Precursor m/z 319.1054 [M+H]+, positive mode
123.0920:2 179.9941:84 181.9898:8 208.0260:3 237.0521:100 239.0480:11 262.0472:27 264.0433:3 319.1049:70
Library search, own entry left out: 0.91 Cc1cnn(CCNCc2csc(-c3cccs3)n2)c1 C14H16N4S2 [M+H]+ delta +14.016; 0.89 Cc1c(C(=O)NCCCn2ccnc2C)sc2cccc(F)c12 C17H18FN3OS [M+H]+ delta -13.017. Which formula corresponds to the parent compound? C15H18N4S2. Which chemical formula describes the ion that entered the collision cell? C15H19N4S2+. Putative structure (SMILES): c1ccc(-c2nc(CNC(C)Cn3cc(C)cn3)cs2)s1. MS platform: Bruker timsTOF Pro 2. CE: 20 eV. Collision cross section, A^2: 175.5.
